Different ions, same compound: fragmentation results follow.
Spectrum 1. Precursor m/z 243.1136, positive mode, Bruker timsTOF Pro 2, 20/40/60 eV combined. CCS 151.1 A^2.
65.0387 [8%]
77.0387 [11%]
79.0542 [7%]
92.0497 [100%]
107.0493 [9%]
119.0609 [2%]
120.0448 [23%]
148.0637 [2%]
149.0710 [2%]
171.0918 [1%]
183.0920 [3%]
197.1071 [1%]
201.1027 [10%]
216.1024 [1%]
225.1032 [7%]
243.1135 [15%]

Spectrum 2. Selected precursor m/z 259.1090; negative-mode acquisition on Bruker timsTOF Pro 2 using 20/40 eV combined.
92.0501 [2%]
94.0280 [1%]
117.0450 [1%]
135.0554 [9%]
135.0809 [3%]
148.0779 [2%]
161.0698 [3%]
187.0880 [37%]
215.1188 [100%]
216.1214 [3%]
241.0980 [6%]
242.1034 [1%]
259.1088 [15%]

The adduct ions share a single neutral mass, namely 260.1169 from 243.1136 as [M+H-H2O]+; 260.1163 from 259.1090 as [M-H]-.
1. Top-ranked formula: C14H16N2O3
2. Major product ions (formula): from the [M+H-H2O]+ precursor, 201.1027 C12H13N2O+, 120.0448 C7H6NO+, 107.0493 C7H7O+, 92.0497 C6H6N+, 77.0387 C6H5+
3. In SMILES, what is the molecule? Cc1ccnc(C(=O)NC2CC2C2CC2C(=O)O)c1
4. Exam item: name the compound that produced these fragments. (1RS,1'RS&,2RS,2'RS&)-2'-(4-methylpyridine-2-amido)-[1,1'-bi(cyclopropane)]-2-carboxylic acid
